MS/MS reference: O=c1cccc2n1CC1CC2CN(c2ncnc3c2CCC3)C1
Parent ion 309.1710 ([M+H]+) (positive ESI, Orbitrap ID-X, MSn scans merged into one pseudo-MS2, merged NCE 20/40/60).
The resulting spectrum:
Intense [above 30% of base peak]:
65.0385 119.0602 160.0756 162.1024 309.1711
Moderate [5-30%]:
89.0384 92.0493 115.0541 117.0572 130.0650 132.0807 142.0651 150.1025
Faint [below 5%]:
44.0495 71.0602 80.0493 90.0463 105.0698 121.0759 131.0729
